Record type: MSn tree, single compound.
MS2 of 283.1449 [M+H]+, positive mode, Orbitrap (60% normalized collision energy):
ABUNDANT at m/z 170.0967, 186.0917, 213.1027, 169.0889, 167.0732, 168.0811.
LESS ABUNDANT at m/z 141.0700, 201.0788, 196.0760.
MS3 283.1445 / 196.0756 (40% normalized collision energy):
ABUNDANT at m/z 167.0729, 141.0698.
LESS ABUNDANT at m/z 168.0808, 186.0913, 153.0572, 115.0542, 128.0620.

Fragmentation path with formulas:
C17H19N2O2+, minus C4H9NO gives C13H10NO+
{"formula": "C17H18N2O2", "name": "5-(3-methylphenyl)-N-(oxolan-3-yl)pyridine-3-carboxamide", "smiles": "Cc1cccc(-c2cncc(C(=O)NC3CCOC3)c2)c1"}
